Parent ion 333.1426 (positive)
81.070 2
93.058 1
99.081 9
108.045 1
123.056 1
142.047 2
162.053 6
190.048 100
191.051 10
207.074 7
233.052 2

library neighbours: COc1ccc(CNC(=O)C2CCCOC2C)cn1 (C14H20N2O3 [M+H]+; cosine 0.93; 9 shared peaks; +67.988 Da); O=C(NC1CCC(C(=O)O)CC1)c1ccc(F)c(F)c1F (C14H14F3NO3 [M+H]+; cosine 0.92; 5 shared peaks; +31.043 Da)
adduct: [M+H]+
formula: C15H19F3N2O3
smiles: C(NC(=O)C1CCCOC1C)c1ccc(OCC(F)(F)F)nc1
instrument: Bruker timsTOF Pro 2
collision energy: 40 eV
ccs: 178.4
